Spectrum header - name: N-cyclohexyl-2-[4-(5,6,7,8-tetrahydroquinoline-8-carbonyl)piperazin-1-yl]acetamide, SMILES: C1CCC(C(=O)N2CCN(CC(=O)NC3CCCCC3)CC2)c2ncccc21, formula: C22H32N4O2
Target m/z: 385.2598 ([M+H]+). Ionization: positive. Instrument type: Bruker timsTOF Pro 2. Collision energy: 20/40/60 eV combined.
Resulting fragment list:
99.093:22
117.058:12
130.066:3
132.082:41
160.077:18
203.119:8
226.192:23
229.135:2
258.161:5
385.262:100
